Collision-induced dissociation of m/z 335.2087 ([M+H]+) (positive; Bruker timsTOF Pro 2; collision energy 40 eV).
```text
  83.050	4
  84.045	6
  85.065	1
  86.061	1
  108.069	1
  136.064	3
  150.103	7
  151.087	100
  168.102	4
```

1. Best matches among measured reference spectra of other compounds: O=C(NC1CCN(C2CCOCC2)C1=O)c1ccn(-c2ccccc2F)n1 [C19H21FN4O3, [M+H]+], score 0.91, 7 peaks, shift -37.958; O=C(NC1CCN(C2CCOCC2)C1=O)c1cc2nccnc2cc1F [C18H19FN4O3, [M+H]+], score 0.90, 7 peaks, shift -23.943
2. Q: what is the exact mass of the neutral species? 334.2005
3. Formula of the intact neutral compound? C17H26N4O3
4. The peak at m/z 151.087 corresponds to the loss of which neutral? C9H16N2O2
5. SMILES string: CC(C)c1cc(C(=O)NC2CCN(C3CCOCC3)C2=O)nn1C
